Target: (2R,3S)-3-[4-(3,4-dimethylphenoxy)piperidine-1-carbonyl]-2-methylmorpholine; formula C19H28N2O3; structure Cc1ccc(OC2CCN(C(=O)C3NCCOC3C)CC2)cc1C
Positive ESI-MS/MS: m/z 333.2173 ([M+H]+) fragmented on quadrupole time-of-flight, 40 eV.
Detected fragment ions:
{"mz": [82.066, 100.076, 206.155], "intensity": [69, 999, 103]}
Collision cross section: 258.9
